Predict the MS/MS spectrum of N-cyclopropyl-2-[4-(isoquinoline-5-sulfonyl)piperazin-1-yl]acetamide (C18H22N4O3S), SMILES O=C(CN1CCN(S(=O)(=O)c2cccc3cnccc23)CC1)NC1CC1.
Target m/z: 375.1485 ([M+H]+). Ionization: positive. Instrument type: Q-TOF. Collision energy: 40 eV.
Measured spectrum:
290.097 = 999, 97.077 = 221, 99.092 = 77, 128.050 = 26, 142.066 = 25
CCS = 194.1
